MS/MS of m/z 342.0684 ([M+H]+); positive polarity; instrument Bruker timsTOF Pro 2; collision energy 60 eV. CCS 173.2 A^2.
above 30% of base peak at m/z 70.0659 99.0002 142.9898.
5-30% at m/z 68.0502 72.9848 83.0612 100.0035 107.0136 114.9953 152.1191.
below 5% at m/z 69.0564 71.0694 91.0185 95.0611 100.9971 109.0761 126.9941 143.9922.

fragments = 99.0002 C5H4Cl+, 70.0659 C4H8N+, 68.0502 C4H6N+
formula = C14H16ClN3O3S
rdbe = 8
groups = phenol; sulfonamide; benzene ring; pyrrolidine; pyrazole; aryl chloride
name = 2-chloro-6-{[3-(4-methyl-1H-pyrazol-1-yl)pyrrolidin-1-yl]sulfonyl}phenol
smiles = Cc1cnn(C2CCN(S(=O)(=O)c3cccc(Cl)c3O)C2)c1
